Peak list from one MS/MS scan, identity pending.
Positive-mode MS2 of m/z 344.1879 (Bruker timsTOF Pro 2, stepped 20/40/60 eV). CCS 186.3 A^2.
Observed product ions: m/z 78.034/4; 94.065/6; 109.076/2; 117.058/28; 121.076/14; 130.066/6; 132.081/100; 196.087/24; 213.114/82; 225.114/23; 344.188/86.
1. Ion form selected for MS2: [M+H]+
2. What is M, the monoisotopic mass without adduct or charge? 343.1797
3. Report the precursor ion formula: C21H22N5+
4. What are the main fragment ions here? 225.114 C13H13N4+; 213.114 C12H13N4+; 196.087 C12H10N3+; 132.081 C9H10N+; 130.066 C9H8N+; 121.076 C7H9N2+; 117.058 C8H7N+; 94.065 C6H8N+
5. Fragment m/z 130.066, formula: C9H8N+
6. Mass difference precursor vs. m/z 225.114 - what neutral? C8H9N
7. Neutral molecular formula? C21H21N5
8. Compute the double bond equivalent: 14
9. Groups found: aniline nitrogen, pyridine, pyrimidine
10. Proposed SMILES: C1(CNc2nc(-c3ccccn3)nc3c2CCC3)CCc2cccnc21
11. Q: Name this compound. N-({5H,6H,7H-cyclopenta[b]pyridin-7-yl}methyl)-2-(pyridin-2-yl)-5H,6H,7H-cyclopenta[d]pyrimidin-4-amine
